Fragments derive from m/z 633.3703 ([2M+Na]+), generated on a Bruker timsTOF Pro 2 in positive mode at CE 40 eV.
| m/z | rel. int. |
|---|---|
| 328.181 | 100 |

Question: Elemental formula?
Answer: C17H24FN3O
